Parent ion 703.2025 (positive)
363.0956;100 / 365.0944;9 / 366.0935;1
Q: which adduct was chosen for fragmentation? [2M+Na]+. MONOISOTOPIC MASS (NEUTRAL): 340.1057. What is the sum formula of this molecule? C16H18F2N2O2S. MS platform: Bruker timsTOF Pro 2. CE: stepped 20/40/60 eV. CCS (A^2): 249.0.
